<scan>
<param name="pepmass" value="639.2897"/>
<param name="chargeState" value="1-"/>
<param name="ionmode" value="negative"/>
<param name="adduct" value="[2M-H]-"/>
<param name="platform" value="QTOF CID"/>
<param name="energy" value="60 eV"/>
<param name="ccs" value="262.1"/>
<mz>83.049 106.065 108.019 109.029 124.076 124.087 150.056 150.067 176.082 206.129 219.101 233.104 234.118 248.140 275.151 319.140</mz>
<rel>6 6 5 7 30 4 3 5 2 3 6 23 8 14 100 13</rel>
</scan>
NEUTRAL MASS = 320.1485
FORMULA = C15H20N4O4
FRAGMENTS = 233.104 C11H13N4O2-; 124.076 C7H10NO-; 106.065 C7H8N-
SMILES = Cc1noc(C)c1C(C)C(=O)Nc1cnn(C(C)(C)C(=O)O)c1
